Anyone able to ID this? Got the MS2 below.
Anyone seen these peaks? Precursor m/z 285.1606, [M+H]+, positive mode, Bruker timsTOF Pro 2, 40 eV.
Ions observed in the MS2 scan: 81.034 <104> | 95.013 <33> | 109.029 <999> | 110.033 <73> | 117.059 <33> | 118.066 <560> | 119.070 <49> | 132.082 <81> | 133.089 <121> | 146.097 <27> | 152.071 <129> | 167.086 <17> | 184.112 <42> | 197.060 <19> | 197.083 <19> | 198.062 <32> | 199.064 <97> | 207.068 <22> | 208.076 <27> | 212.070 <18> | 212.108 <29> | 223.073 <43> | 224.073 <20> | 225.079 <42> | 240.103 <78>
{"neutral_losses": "C2H7N (dimethylamine or ethylamine) to 240.103", "formula": "C17H20N2O2", "groups": "amide, aniline nitrogen, benzene ring, furan", "smiles": "O=C(NCC)c1ccoc1CN1c2ccccc2CC1C"}
